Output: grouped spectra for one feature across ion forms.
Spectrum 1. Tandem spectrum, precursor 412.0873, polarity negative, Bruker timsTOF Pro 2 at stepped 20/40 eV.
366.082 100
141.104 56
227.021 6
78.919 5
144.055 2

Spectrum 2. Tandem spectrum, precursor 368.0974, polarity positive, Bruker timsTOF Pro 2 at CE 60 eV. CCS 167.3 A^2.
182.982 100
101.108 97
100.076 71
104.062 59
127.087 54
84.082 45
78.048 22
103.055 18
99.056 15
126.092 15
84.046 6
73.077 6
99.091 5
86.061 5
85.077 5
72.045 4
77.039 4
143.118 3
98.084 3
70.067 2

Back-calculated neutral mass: 367.0891 from 412.0873 as [M+HCOO]-, 367.0901 from 368.0974 as [M+H]+.
Best-fit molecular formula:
C16H22BrN3O2
Which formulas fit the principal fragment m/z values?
from the [M+HCOO]- precursor, 366.082 C16H21BrN3O2-, 227.021 C9H12BrN2-, 141.104 C7H13N2O-, 78.919 Br-
Q: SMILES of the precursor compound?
C(C)(=O)N1CCCN(C(=O)NCc2cc(C)ccc2Br)CC1
Compound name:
4-acetyl-N-[(2-bromo-5-methylphenyl)methyl]-1,4-diazepane-1-carboxamide
